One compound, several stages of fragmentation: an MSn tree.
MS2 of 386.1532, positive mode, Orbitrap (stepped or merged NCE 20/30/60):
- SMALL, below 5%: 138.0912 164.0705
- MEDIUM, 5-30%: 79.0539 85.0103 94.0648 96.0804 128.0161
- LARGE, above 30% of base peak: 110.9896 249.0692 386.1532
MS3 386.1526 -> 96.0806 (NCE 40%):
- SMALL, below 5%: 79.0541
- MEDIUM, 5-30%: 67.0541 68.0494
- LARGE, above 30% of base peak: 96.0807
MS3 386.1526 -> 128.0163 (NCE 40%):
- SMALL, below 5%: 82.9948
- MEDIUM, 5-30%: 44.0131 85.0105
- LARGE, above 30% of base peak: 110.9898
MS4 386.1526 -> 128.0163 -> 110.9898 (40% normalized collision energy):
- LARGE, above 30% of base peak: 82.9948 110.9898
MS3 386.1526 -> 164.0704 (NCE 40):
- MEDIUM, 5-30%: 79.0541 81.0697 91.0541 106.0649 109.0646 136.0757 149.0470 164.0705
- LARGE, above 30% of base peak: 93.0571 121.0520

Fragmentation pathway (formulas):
C20H24N3O3S+ -(C14H14N2O3S)-> C6H10N+
C20H24N3O3S+ -(C15H18N2O2)-> C5H6NOS+ -(H3N)-> C5H3OS+
C20H24N3O3S+ -(C11H14N2OS)-> C9H10NO2+
1. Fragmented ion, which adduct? [M+H]+
2. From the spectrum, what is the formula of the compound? C20H23N3O3S
3. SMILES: COc1ccc(C)cc1NC(=O)N1CC2CC(NC(=O)c3cccs3)C1C2
